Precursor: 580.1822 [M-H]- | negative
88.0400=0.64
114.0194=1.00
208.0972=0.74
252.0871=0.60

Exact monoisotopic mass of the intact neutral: 581.1897
Formula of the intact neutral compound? C30H31NO11
Which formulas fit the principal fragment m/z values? 208.0972 C11H14NO3-, 114.0194 C4H4NO3-, 88.0400 C3H6NO2-
Write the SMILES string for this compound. COc1cc(C)c(C(=O)Oc2cc(C)c(C(=O)Oc3cc(C)c(C(=O)NC(C)C(=O)O)c(O)c3)c(OC)c2)c(OC)c1
Name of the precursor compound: Amidepsine E
Instrument: Orbitrap ID-X
Collision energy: NCE 30%
